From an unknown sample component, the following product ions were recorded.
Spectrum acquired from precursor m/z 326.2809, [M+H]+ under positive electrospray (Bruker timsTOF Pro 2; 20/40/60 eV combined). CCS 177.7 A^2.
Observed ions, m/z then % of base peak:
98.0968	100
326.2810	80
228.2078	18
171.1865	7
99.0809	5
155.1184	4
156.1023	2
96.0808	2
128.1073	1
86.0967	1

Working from [M+H]+: M = 326.2809 - 1.0073 = 325.2736 Da.
Candidates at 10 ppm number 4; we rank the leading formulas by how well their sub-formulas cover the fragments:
C18H35N3O2 +2.1 ppm, 100%
C11H32FN9O +6.9 ppm, 7%
C13H33F2N7 -9.0 ppm, 5%
C16H34F3N3 +9.7 ppm, 5%
Taking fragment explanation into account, C18H35N3O2 ranks highest (+2.1 ppm; RDBE 3).
Explained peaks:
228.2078 C12H26N3O+, loss of C6H10O
171.1865 C10H23N2+, loss of C8H13NO2
155.1184 C8H15N2O+, loss of C10H21NO
99.0809 C6H11O+, loss of C12H25N3O
98.0968 C6H12N+, loss of C12H24N2O2
Pretty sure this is CCN(CC)CC1CCN(C(=O)CNC(=O)CC(C)(C)C)CC1 - formula checks out as C18H35N3O2.
